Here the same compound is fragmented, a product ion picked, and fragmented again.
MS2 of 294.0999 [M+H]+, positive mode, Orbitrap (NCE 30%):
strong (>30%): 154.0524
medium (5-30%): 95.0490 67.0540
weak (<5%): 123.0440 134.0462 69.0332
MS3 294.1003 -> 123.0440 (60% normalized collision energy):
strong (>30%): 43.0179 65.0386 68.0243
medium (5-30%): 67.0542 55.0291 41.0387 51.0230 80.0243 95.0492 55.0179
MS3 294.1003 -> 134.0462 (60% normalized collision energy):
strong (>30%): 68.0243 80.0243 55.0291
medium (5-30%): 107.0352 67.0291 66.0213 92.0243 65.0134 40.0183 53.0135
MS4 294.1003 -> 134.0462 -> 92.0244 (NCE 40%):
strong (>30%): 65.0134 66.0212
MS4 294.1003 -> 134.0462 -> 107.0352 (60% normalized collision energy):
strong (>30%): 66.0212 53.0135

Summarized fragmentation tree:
C12H13FN5O3+ -(C5H6FN5O)-> C7H7O2+
C12H13FN5O3+ -(C7H9FO3)-> C5H4N5+ -(CH2N2)-> C4H2N3+
C12H13FN5O3+ -(C7H9FO3)-> C5H4N5+ -(CHN)-> C4H3N4+
1. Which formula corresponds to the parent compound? C12H12FN5O3
2. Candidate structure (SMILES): C#CC1(CO)OC(n2cnc3c(N)nc(F)nc32)CC1O
3. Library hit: Islatravir
